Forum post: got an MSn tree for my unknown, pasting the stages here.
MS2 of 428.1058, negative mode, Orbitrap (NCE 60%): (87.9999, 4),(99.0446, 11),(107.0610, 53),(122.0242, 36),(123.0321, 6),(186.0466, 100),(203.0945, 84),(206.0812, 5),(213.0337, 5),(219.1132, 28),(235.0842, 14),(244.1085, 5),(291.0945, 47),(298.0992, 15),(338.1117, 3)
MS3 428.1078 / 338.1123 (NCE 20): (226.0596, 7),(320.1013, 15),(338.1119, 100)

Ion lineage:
C18H17F3N3O6-, minus C2H2O4 gives C16H15F3N3O2-
{"adduct": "[M+HCOO]-", "formula": "C17H16F3N3O4", "smiles": "O=C(Nc1cccc(-n2ncc(C(=O)O)c2C(F)(F)F)c1)C1CCCOC1"}
